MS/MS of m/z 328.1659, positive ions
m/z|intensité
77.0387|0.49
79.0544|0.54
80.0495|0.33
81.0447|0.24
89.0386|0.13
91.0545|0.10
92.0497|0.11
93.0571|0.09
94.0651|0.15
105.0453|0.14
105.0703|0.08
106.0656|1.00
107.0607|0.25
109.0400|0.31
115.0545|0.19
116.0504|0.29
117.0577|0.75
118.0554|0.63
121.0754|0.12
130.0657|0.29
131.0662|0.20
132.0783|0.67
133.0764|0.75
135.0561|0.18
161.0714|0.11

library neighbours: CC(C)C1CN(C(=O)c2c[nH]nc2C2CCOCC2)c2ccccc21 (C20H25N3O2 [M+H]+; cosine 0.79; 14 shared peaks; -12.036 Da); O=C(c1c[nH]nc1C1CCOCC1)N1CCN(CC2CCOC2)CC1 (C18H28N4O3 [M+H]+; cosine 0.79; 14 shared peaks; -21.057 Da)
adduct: [M+H]+
neutral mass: 327.1583
formula: C18H21N3O3
fragments: 133.0764 C8H9N2+, 130.0657 C9H8N+, 117.0577 C8H7N+, 116.0504 C8H6N+, 109.0400 C5H5N2O+, 106.0656 C7H8N+, 79.0544 C6H7+, 77.0387 C6H5+
rdbe: 10
smiles: O=C(c1c[nH]nc1C1CCOCC1)N1CC(CO)c2ccccc21
instrument: Bruker timsTOF Pro 2
collision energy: 60 eV
ccs: 173.5
